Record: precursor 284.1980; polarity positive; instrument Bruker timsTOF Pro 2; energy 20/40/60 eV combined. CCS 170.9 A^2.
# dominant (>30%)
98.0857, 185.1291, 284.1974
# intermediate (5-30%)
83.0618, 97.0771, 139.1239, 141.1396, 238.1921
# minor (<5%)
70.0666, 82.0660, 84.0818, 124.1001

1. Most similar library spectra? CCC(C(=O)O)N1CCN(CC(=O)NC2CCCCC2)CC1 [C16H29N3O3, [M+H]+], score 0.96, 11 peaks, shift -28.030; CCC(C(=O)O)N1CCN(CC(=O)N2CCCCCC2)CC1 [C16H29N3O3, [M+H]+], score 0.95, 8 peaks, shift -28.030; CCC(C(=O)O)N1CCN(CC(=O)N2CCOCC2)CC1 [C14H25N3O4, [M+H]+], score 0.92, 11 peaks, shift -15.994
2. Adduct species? [M+H]+
3. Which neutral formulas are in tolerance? C14H25N3O3 (+4.0 ppm), C14H25F4N (-5.6 ppm), C9H26ClN7O (+7.0 ppm); 8 CHNOPSFCl formulas within 10 ppm
4. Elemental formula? C14H25N3O3
5. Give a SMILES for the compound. C(CC)(C(=O)O)N1CCN(CC(=O)N2CCCC2)CC1
6. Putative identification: 2-{4-[2-oxo-2-(pyrrolidin-1-yl)ethyl]piperazin-1-yl}butanoic acid
